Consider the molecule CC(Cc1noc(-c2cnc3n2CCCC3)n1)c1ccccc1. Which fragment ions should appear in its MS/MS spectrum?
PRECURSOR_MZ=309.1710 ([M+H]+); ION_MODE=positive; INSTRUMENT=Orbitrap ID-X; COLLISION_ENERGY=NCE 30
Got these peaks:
dominant [> 30 %]: [191.0926 [C9H11N4O+]]
intermediate [5–30 %]: [309.1709 [C18H21N4O+], 267.1240 [C15H15N4O+], 123.0915 [C7H11N2+]]
